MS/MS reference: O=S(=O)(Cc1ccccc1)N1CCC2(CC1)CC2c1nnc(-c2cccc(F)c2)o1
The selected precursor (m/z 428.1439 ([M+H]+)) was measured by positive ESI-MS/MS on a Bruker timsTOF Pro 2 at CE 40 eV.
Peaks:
moz 91.055, relInt 999, annotation C7H7+; moz 133.077, relInt 22; moz 245.109, relInt 60, annotation C14H14FN2O+
Collision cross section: 197.1
